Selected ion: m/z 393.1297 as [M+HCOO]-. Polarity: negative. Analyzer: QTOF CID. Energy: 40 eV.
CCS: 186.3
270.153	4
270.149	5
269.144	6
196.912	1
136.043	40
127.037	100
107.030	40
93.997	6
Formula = C15H22F2N2O3S
Fragments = 136.043 C4H10NO2S-, 127.037 C7H5F2-, 107.030 C7H4F-, 93.997 CH4NO2S-
Smiles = Cc1cc(C(=O)NCCCN(C(C)C)S(C)(=O)=O)c(F)cc1F
